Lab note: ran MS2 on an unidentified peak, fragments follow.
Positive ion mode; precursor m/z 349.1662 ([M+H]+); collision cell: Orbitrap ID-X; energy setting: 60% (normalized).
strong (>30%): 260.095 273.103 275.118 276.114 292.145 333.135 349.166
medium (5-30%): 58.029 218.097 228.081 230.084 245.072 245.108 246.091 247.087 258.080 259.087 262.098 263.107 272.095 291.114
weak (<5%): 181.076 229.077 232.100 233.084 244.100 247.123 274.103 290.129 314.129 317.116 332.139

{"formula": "C20H20N4O2", "class": "Pyridines and derivatives / Bipyridines and oligopyridines", "smiles": "CCc1c(-c2ccc(C(=O)NC)nc2)cnc(N)c1-c1ccc(O)cc1"}
